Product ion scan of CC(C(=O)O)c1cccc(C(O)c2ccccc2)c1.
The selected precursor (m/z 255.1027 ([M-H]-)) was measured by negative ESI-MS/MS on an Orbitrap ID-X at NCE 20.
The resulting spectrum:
```
- 137.0601;3 [C8H9O2-]
- 181.0651;3 [C13H9O-]
- 197.0605;2
- 199.0754;17
- 209.0961;100 [C15H13O-]
- 211.1117;39 [C15H15O-]
- 225.0914;3 [C15H13O2-]
- 243.1015;38 [C15H15O3-]
- 255.1017;3 [C16H15O3-]
```
